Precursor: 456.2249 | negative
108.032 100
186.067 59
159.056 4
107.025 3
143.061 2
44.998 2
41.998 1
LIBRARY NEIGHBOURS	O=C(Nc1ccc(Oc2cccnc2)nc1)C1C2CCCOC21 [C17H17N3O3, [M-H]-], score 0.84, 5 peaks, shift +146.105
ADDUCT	[M+HCOO]-
FORMULA	C22H29N5O3
FRAGMENTS	186.067 C10H8N3O-; 159.056 C9H7N2O-
GROUPS	amide; urea; pyridine; piperidine
SMILES	CCC(CC)C(=O)N1CCC(NC(=O)Nc2ccc(Oc3cccnc3)nc2)CC1
INSTRUMENT	Orbitrap ID-X
COLLISION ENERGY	NCE 60
